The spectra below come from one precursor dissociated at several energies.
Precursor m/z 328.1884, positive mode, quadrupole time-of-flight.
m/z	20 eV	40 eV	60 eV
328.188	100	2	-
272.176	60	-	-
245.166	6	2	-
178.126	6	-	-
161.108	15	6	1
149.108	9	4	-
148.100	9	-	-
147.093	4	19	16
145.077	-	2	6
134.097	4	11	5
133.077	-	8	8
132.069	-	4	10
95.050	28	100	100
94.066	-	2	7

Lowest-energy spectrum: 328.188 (C16H22N7O+) on top. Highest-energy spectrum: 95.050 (C6H7O+) on top.
Which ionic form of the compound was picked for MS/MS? [M+H]+. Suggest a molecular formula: C16H21N7O. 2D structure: CC1(CNC(=O)C2=CCCC2)CCN(c2ccc3nnnn3n2)C1.
